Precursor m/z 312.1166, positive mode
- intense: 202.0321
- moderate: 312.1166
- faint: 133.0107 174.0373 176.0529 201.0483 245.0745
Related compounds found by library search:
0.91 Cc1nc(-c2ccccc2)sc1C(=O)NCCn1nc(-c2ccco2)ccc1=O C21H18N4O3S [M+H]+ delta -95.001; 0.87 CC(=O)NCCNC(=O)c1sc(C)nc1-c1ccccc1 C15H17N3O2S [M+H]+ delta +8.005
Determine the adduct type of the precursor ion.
[M+H]+
Enter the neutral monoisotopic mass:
311.1092
Formula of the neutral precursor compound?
C17H17N3OS
Identify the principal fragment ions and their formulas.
245.0745 C13H13N2OS+; 202.0321 C11H8NOS+
Which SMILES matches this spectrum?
c1cccc(-c2nc(C)sc2C(=O)NCCn2cccc2)c1
Which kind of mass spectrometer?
Orbitrap ID-X
Which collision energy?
NCE 30%
